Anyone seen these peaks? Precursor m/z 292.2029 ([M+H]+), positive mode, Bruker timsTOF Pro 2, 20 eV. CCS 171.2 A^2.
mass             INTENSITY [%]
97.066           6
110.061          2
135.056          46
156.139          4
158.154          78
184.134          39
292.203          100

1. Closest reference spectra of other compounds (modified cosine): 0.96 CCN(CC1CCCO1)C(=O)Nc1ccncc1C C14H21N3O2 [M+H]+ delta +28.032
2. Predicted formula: C16H25N3O2
3. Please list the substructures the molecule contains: urea; pyridine
4. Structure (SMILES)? O=C(Nc1ccncc1C)N(CCC)CC1CCCCO1
